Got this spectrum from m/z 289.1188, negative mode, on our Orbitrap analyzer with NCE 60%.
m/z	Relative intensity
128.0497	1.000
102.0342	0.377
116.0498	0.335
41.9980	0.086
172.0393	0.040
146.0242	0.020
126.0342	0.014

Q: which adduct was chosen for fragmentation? [M-H]-
Determine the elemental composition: C15H18N2O4
Peak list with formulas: 172.0393 C10H6NO2-, 128.0497 C9H6N-, 116.0498 C8H6N-, 102.0342 C7H4N-, 41.9980 CNO-
Can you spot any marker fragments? 41.9980 = cyanate
Best-matching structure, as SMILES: CC(C)(C)OC(=O)NC(Cc1ccc(C#N)cc1)C(=O)O
